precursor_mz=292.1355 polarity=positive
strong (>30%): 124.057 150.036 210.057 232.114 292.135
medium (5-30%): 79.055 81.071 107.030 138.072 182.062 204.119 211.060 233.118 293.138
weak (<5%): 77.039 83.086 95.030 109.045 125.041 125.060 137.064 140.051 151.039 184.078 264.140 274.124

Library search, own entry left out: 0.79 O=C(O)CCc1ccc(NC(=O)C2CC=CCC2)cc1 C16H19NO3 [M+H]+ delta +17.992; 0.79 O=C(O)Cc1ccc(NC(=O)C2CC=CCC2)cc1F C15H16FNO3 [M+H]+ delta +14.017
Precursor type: [M+H]+
Anyone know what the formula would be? C16H18FNO3
Proposed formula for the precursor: C16H19FNO3+
Marker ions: 77.039 = phenyl
Resolved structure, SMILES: C1CC=CCC1C(=O)Nc1ccc(CC(=O)OC)c(F)c1
MS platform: Bruker timsTOF Pro 2
Collision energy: 20/40/60 eV combined
